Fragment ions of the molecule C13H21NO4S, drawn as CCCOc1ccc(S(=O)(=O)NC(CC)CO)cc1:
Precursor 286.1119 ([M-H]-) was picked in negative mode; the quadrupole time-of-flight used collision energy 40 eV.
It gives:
         m/z    Intensity
     77.9656            6
     92.0272           52
     93.0346           19
    107.0377          100
    108.0220           83
    135.0818           38
    148.0769           11
    155.9891           89
    170.9998           93
    199.0442           62
    212.0396           33
    214.0544           74
Ion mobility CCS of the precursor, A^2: 171.1
